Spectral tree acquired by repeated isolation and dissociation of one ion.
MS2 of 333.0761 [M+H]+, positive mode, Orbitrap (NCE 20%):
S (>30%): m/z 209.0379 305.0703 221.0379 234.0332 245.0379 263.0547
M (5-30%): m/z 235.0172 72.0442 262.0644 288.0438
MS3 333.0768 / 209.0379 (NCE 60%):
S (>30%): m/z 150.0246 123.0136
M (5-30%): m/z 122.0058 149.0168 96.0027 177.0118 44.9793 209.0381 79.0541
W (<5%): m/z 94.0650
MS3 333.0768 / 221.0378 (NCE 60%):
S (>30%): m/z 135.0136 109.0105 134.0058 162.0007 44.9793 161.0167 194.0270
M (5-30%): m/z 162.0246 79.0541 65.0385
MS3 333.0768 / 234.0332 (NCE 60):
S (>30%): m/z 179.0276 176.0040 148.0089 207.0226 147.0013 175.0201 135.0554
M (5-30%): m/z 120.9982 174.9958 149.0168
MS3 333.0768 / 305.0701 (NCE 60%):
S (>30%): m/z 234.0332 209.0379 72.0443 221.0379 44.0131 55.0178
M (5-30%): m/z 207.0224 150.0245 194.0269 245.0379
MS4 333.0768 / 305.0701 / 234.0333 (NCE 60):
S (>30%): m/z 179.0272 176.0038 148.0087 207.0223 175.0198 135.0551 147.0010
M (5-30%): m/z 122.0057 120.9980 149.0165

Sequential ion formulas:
C13H13N6O3S+, minus C4H4N4O gives C9H9N2O2S+
C13H13N6O3S+, minus C3H4N4O gives C10H9N2O2S+
C13H13N6O3S+, minus N2 gives C13H13N4O3S+
{"formula": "C13H12N6O3S", "smiles": "COC(=O)c1ccc2nc(NC(=O)CCn3cnnn3)sc2c1"}
